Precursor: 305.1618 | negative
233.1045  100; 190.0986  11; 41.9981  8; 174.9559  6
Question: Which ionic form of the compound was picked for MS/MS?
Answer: [M-H]-
Question: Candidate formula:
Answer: C15H22N4O3
Question: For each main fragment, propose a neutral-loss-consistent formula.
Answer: 233.1045 C11H13N4O2-; 190.0986 C10H12N3O-; 41.9981 CNO-
Question: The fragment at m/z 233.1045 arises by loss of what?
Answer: C4H8O
Question: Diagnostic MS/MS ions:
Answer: 41.9981 = cyanate
Question: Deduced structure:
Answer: Cc1cc(=O)[nH]c(N2CCCC(NC(=O)OCC3CC3)C2)n1
Question: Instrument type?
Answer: Orbitrap ID-X
Question: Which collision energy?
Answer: NCE 20%
